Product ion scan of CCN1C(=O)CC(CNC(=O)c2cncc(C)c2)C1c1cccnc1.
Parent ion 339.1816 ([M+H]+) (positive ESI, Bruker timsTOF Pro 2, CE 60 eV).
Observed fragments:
92.050 999 C6H6N+
118.066 401 C8H8N+
120.045 239 C7H6NO+
117.058 118 C8H7N+
130.066 106 C9H8N+
146.061 54 C9H8NO+
Collision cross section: 189.6
